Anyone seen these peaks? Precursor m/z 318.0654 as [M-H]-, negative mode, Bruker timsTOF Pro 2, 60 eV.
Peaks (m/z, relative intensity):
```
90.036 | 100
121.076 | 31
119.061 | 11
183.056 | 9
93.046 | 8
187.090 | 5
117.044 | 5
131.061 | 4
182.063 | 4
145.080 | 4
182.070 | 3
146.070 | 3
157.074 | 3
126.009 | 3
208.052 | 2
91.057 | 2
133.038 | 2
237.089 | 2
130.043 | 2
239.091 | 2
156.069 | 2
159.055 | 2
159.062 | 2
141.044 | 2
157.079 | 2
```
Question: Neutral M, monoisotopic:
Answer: 319.0724
Question: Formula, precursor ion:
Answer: C15H13ClN3O3-
Question: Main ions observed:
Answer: 119.061 C7H7N2-; 93.046 C5H5N2-; 90.036 C6H4N-
Question: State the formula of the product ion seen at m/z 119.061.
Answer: C7H7N2-
Question: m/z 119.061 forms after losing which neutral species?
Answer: C8H6ClNO3
Question: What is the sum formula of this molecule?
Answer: C15H14ClN3O3
Question: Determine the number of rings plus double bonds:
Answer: 10
Question: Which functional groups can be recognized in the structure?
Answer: carboxylic acid, amide, benzene ring, pyrazole, aryl chloride
Question: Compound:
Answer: 3-chloro-5-(4,5,6,7-tetrahydro-1H-indazole-3-amido)benzoic acid
Question: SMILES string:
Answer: O=C(O)c1cc(Cl)cc(NC(=O)c2n[nH]c3c2CCCC3)c1
